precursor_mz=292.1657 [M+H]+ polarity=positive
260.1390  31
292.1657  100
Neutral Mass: 291.1583
Formula: C15H21N3O3
Fragments: 260.1390 C14H18N3O2+
Smiles: COC1(CNc2cc(C)nc3onc(C)c23)CCOCC1
Instrument: Orbitrap ID-X
Collision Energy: NCE 20%
